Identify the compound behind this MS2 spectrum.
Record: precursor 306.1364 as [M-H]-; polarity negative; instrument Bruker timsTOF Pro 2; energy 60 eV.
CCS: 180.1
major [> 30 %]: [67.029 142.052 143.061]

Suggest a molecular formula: C17H17N5O
Canonical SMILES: CNC(=O)c1cccnc1NCc1ccc(-n2cccn2)cc1
